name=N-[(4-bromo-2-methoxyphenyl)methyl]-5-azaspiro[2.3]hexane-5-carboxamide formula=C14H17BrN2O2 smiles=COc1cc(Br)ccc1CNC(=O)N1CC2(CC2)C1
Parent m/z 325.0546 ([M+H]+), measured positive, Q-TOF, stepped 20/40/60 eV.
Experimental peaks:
198.9762 100 (C8H8BrO+), 168.9655 60 (C7H6Br+), 90.0474 18 (C7H6+), 89.0394 10 (C7H5+), 325.0551 6 (C14H18BrN2O2+)
Collision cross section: 170.2
